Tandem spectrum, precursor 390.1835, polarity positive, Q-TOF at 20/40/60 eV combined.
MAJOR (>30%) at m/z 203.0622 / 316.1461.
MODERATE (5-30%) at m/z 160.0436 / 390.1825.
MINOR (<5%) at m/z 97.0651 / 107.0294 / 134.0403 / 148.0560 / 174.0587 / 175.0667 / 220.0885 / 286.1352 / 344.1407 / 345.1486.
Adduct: [M+H]+
Candidate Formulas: C14H28N7O2PS (-0.1 ppm), C20H24FN3O4 (+2.9 ppm), C23H23N3O3 (+5.9 ppm); 93 CHNOPSFCl formulas within 10 ppm
Formula: C20H24FN3O4
Fragments: 344.1407 C18H19FN3O3+; 316.1461 C17H19FN3O2+; 203.0622 C11H8FN2O+; 160.0436 C9H5FN2+; 97.0651 C6H9O+
Smiles: c1ccc(-n2nc(C(=O)NC(C(=O)OCC)C3CCOCC3)cc2C)cc1F
